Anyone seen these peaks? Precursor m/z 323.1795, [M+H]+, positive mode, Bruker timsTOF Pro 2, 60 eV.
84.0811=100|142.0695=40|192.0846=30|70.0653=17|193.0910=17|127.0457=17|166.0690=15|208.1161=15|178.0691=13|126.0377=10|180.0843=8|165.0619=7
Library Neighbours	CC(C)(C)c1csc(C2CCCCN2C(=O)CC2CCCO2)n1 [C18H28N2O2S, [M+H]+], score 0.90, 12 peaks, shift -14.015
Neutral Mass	322.1715
Candidate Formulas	C17H26N2O2S (+2.2 ppm), C16H31ClO2S (-3.4 ppm), C14H30N2O2S2 (-8.2 ppm); 29 CHNOPSFCl formulas within 10 ppm
Formula	C17H26N2O2S
Fragments	192.0846 C11H14NS+, 142.0695 C7H12NS+, 84.0811 C5H10N+
Smiles	CC(C)(C)c1csc(C2CCCCN2C(=O)C2CCOC2)n1
